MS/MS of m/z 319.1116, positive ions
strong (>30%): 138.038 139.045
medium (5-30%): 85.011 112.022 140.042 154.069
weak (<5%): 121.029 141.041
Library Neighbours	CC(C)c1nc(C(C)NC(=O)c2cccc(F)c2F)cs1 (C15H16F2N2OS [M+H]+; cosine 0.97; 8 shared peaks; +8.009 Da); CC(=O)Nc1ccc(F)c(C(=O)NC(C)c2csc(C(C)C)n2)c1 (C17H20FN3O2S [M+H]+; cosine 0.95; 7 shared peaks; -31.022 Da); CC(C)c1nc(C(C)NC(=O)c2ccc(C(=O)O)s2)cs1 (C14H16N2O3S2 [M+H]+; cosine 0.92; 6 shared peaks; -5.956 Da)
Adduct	[M+H]+
Formula	C16H18N2O3S
Smiles	CC(C)c1nc(C(C)NC(=O)c2ccc(C(=O)O)cc2)cs1
Name	4-({1-[2-(propan-2-yl)-1,3-thiazol-4-yl]ethyl}carbamoyl)benzoic acid
Instrument	Bruker timsTOF Pro 2
Collision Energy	60 eV
Ccs	178.1
